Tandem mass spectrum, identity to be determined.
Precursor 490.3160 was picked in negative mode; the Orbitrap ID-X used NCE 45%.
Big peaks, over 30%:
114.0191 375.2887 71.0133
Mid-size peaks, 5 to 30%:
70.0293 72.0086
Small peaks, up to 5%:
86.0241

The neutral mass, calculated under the [M-H]- assumption, is 490.3160 + 1.0073 = 491.3233 Da.
Accurate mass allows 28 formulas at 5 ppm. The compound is C28H45NO6 (-2.9 ppm, 7 rings plus double bonds).
Product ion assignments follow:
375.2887 C24H39O3-, loss of C4H5NO3
114.0191 C4H4NO3-, loss of C24H40O3
72.0086 C2H2NO2-, loss of C26H42O4
71.0133 C3H3O2-, loss of C25H41NO4
70.0293 C3H4NO-, loss of C25H40O5
The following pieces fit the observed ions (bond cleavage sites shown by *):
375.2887 *OC1CCC2(C)C(CCC3C2CCC2(C)C(C(C)CCC(=O)O)CCC32)C1
114.0191 *C(=O)C(N)CC(=O)O
72.0086 *OC(=O)C(*)N
71.0133 *CCC(=O)O
Structure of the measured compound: alpha-2,3-sialyltransferase-IN-1, C28H45NO6, CC(CCC(=O)O)C1CCC2C3CCC4CC(OC(=O)C(N)CC(=O)O)CCC4(C)C3CCC12C.
